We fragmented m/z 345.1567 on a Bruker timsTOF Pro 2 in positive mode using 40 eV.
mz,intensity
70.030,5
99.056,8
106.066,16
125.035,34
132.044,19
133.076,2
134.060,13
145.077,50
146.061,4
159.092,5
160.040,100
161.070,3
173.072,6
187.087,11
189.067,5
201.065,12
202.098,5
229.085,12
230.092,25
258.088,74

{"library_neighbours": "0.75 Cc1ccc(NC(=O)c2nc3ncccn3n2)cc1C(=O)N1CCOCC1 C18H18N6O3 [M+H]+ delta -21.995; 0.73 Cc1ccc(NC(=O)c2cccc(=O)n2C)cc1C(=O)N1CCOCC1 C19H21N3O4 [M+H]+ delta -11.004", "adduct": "[M+H]+", "formula": "C17H20N4O4", "fragments": "258.088 C13H12N3O3+; 160.040 C9H6NO2+; 145.077 C9H9N2+", "smiles": "O=C(Nc1ccc(C)c(C(=O)N2CCOCC2)c1)c1c[nH]c(=O)n1C"}
